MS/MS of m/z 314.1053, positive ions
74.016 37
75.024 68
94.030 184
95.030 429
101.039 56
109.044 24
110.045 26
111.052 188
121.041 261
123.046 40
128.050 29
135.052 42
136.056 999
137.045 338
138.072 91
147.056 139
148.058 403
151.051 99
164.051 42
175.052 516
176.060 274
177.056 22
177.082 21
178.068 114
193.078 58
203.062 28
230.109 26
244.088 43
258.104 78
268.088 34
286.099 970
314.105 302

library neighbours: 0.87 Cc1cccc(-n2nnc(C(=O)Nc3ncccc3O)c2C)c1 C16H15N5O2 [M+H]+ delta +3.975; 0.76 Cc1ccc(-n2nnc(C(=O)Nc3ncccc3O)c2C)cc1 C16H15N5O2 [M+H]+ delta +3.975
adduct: [M+H]+
formula: C15H12FN5O2
fragments: 95.030 C6H4F+
groups: amide; benzene ring; pyridine; aryl fluoride
smiles: Cc1c(C(=O)Nc2ncccc2O)nnn1-c1ccc(F)cc1
instrument: Bruker timsTOF Pro 2
collision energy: stepped 20/40/60 eV
ccs: 173.1
